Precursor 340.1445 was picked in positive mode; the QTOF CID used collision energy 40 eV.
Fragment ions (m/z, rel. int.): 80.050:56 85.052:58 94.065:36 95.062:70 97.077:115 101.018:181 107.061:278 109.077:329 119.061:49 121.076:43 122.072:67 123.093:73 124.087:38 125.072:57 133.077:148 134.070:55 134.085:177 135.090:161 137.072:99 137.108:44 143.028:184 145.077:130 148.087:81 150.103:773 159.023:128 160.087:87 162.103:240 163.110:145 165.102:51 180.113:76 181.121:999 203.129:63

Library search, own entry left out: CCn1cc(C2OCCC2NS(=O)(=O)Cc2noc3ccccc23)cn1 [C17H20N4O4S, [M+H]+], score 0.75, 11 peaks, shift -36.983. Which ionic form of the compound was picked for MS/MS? [M+H]+. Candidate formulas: C14H21N5O3S (+2.1 ppm), C12H26N3O4PS (-2.8 ppm), C9H22ClN9OS (+4.6 ppm), C13H20F3N3O4 (-9.9 ppm); 51 CHNOPSFCl formulas within 10 ppm. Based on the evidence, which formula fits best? C14H21N5O3S. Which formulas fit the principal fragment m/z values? 162.103 C9H12N3+, 150.103 C8H12N3+, 143.028 C5H7N2OS+, 135.090 C8H11N2+, 134.085 C8H10N2+, 109.077 C6H9N2+, 107.061 C6H7N2+, 101.018 C3H5N2S+. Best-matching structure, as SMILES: CCn1cc(C2OCCC2NS(=O)(=O)c2cn(C)c(C)n2)cn1.
